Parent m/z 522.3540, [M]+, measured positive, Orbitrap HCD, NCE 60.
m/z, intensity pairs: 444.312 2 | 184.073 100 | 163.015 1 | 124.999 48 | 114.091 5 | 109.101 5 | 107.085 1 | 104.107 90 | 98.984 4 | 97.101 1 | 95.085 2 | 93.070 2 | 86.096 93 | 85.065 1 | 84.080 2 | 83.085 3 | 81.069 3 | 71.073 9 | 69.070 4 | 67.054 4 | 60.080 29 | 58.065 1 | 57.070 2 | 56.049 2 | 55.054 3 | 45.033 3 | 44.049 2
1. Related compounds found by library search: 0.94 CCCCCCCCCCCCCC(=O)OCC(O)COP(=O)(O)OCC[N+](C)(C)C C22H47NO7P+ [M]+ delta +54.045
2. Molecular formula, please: C26H53NO7P+
3. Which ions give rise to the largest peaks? 184.073 C5H15NO4P+; 124.999 C2H6O4P+; 109.101 C8H13+; 104.107 C5H14NO+; 86.096 C5H12N+; 71.073 C4H9N+; 69.070 C5H9+; 60.080 C3H10N+
4. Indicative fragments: 184.073 = phosphocholine head group; 104.107 = choline; 60.080 = protonated trimethylamine
5. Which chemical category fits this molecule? Glycerophospholipids
6. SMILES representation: CCCCCCCCC=CCCCCCCCC(=O)OCC(O)COP(=O)(O)OCC[N+](C)(C)C
7. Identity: 1-Oleoylglycerophosphocholine
